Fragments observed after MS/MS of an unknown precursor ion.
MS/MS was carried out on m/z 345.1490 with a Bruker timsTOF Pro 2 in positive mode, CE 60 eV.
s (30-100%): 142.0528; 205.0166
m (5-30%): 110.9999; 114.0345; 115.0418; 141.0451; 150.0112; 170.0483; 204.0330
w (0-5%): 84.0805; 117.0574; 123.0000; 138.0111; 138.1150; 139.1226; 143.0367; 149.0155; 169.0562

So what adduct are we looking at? [M+H]+. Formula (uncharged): C18H21ClN4O. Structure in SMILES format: O=C(c1ccn(-c2cccc(Cl)c2)n1)N1CCN2CCCCC2C1.
